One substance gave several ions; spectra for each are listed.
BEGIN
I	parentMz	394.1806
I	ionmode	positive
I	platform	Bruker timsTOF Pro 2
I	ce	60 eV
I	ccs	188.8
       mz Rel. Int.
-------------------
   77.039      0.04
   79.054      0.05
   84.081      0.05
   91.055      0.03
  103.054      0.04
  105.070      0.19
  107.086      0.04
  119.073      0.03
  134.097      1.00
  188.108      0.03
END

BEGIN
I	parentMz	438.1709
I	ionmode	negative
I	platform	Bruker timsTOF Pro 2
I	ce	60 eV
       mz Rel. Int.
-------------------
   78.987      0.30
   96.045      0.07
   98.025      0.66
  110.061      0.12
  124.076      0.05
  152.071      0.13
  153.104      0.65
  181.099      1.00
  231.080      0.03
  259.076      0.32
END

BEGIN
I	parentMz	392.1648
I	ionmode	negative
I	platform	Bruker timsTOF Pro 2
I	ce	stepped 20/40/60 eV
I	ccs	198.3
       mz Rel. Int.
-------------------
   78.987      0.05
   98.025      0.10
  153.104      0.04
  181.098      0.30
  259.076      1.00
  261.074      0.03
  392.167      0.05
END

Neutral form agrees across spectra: 393.1733 from 394.1806 as [M+H]+, 393.1727 from 438.1709 as [M+HCOO]-, 393.1721 from 392.1648 as [M-H]-.
FORMULA	C19H27N3O4S
FRAGMENTS	from the [M+HCOO]- precursor, 181.099 C9H13N2O2-; 153.104 C8H13N2O-; 152.071 C8H10NO2-; 98.025 C4H4NO2-; 78.987 CH3O2S-
SMILES	Cc1cccc(N2CC(C(=O)NC3CCN(S(C)(=O)=O)CC3)CC2=O)c1C
